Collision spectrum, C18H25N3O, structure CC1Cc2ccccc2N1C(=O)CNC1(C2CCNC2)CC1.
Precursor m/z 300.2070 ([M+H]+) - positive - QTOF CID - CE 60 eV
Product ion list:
strong (>30%): 82.0651 110.0971 112.1128 117.0583 130.0664 146.0987
medium (5-30%): 106.0656 131.0713
